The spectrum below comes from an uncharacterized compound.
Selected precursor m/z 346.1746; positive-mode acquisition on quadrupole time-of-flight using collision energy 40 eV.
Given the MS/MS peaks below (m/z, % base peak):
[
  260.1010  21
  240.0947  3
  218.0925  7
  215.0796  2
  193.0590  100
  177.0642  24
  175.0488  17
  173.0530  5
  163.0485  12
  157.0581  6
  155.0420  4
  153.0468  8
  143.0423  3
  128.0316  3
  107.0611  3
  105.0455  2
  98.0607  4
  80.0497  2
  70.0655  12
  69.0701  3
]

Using [M+H]+, the arithmetic 346.1746 - 1.0073 gives 345.1673 Da for M.
Taking C16H22F3N3O2 from the 47 candidates at 10 ppm (+2.6 ppm error, RDBE 6).
Can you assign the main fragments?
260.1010 C11H13F3N3O+, loss of C5H10O
218.0925 C11H12N3O2+, loss of C5H11F3
193.0590 C7H8F3N2O+, loss of C9H15NO
177.0642 C7H8F3N2+, loss of C9H15NO2
175.0488 C7H6F3N2+, loss of C9H17NO2
163.0485 C6H6F3N2+, loss of C10H17NO2
70.0655 C4H8N+, loss of C12H15F3N2O2
Observed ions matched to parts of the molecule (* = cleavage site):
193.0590 *Cn1cc(CCO)c(C(F)(F)F)n1
177.0642 *CCc1cn(C*)nc1C(F)(F)F
175.0488 *CCc1cn(C*)nc1C(F)(F)F
Match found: C16H22F3N3O2 / O=C(Cn1cc(CCO)c(C(F)(F)F)n1)N(C1CCCC1)C1CC1
